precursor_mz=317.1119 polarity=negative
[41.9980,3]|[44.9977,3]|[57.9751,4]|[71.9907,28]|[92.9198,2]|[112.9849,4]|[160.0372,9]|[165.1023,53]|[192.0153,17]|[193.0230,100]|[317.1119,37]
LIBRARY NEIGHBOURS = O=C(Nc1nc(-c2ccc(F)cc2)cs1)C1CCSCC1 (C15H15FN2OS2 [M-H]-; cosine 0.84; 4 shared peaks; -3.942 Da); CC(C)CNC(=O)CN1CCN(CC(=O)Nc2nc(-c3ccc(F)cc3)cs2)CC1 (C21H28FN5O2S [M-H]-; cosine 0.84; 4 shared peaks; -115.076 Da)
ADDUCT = [M-H]-
CANDIDATE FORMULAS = C9H18ClF3N6O (+2.8 ppm), C17H19FN2OS (-3.3 ppm), C17H16F2N2O2 (+3.7 ppm), C10H24FN2O4PS (+4.2 ppm); 26 CHNOPSFCl formulas within 5 ppm
FORMULA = C17H19FN2OS
FRAGMENTS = 193.0230 C9H6FN2S-, 192.0153 C9H5FN2S-, 41.9980 CNO-
DIAGNOSTIC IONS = 41.9980 = cyanate
GROUPS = amide; benzene ring; thiazole; aryl fluoride
SMILES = O=C(CCC1CCCC1)Nc1nc(-c2ccc(F)cc2)cs1
INSTRUMENT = Orbitrap ID-X
COLLISION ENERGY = 45% (normalized)
